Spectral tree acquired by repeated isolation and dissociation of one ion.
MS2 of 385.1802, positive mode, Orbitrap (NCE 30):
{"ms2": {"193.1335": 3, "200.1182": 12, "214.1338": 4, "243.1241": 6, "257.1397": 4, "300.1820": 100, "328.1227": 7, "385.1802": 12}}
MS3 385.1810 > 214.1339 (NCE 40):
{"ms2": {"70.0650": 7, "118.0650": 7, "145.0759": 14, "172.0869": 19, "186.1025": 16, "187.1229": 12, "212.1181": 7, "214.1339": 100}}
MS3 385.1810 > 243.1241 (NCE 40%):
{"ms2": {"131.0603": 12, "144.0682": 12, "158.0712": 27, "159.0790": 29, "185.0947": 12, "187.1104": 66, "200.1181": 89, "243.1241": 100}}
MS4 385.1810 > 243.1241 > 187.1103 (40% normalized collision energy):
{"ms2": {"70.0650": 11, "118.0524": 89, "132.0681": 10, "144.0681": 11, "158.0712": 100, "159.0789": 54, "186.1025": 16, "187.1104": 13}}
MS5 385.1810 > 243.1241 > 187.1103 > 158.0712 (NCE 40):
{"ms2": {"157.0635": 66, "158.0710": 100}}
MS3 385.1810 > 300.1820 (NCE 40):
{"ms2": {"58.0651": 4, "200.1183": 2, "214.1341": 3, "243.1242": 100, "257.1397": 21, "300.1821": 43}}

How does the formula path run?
C19H25N6OS+ -(C6H9N3OS)-> C13H16N3+
C19H25N6OS+ -(C6H10N2S)-> C13H15N4O+ -(C2H2NO)-> C11H13N3+ -(C2H5)-> C9H8N3+
C19H25N6OS+ -(C3H3NS)-> C16H22N5O+
1. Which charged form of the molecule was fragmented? [M+H]+
2. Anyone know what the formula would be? C19H24N6OS
3. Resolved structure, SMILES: CN1CC(c2ccnc(N3CCCC3)n2)C2(C1)CN(C(=O)c1nccs1)C2
